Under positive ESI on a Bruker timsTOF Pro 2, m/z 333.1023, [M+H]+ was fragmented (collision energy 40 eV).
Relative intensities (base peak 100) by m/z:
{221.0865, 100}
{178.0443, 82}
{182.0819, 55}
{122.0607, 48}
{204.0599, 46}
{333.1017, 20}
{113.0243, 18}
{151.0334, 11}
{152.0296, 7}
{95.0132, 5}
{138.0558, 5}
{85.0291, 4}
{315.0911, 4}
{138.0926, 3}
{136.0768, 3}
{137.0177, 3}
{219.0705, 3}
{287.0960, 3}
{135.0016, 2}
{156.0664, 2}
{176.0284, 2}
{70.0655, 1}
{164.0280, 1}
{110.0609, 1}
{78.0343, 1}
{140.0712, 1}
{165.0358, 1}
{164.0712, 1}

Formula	C15H16N4O3S
Smiles	C(=O)(C1CC1C(=O)O)N1CCN(c2ncnc3sccc23)CC1
